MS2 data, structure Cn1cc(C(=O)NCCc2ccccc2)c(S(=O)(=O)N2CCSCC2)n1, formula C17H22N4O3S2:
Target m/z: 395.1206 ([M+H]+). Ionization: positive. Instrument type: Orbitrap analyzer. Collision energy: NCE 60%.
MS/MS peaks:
53.0383 = 8 (C4H5+)
68.0491 = 2 (C4H6N+)
79.0207 = 2
79.0538 = 3 (C6H7+)
81.0331 = 100
101.0290 = 70 (C4H7NS+)
105.0695 = 64 (C8H9+)
110.0232 = 12
111.0259 = 14
119.0725 = 3 (C8H9N+)
141.0122 = 3
